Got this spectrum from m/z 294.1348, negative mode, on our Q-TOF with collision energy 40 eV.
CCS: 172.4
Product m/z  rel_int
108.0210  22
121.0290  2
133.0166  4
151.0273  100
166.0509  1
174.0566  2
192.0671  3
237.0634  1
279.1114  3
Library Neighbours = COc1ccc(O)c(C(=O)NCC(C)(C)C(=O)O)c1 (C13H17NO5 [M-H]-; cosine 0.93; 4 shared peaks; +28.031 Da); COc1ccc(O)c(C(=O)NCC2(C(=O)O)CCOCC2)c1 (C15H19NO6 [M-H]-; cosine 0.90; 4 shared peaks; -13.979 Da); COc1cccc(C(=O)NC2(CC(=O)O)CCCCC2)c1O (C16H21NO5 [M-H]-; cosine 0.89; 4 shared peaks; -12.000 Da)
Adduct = [M-H]-
Neutral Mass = 295.1420
Candidate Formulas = C11H17F4N5 (+0.2 ppm), C15H21NO5 (+0.4 ppm), C16H22FNOS (+5.0 ppm), C11H17N7O3 (+9.4 ppm), C14H22N3O2P (-9.8 ppm); 19 CHNOPSFCl formulas within 10 ppm
Formula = C15H21NO5
Fragments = 151.0273 C7H5NO3-, 133.0166 C7H3NO2-, 108.0210 C6H4O2-
Rdbe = 6
Smiles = COc1ccc(O)c(C(=O)NCC(C)C(=O)OC(C)C)c1
